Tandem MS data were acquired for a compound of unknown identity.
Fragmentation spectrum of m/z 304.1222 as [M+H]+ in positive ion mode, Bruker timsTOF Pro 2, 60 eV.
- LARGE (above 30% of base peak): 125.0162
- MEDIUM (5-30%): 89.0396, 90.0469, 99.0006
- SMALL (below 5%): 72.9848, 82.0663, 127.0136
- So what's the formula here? C16H18ClN3O
- Suggested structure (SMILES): Clc1cccc(CN2CCC(Oc3cnccn3)CC2)c1
- State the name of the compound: 2-({1-[(3-chlorophenyl)methyl]piperidin-4-yl}oxy)pyrazine
